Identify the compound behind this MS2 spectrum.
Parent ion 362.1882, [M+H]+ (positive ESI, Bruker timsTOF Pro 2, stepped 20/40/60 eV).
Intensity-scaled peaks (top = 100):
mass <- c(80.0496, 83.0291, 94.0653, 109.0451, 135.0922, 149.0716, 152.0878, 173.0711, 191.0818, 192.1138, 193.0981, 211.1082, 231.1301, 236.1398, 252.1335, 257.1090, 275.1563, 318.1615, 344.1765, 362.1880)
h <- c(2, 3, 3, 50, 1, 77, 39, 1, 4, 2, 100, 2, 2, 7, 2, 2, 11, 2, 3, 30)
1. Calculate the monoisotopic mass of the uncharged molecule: 361.1802
2. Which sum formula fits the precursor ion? C19H25FN3O3+
3. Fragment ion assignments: 344.1765 C19H23FN3O2+; 236.1398 C12H18N3O2+; 191.0818 C10H11N2O2+; 152.0878 C9H11FN+; 109.0451 C7H6F+
4. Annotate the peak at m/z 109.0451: C7H6F+
5. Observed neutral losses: H2O (water) to 344.1765
6. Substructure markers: 109.0451 = fluorobenzyl
7. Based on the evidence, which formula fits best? C19H24FN3O3
8. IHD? 9
9. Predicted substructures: amide, alcohol, benzene ring, pyrazole, aryl fluoride
10. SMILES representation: CC1Cc2c(C(=O)N(CCO)Cc3cccc(F)c3)nn(C)c2C(C)O1
